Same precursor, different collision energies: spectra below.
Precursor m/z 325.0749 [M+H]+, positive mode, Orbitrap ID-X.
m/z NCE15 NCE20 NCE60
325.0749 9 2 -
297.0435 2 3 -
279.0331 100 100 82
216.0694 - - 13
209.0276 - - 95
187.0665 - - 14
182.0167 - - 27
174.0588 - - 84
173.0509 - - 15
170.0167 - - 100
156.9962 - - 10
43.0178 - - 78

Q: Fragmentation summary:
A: 279.0331 C13H9ClFN2O2+; 216.0694 C12H9FN2O+; 209.0276 C10H7ClFN2+; 187.0665 C11H8FN2+; 174.0588 C10H7FN2+; 173.0509 C10H6FN2+; 43.0178 C2H3O+
Q: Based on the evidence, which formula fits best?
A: C15H14ClFN2O3
Q: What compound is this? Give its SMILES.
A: CCOC(=O)c1nn(-c2ccc(F)cc2Cl)c(C)c1C(C)=O
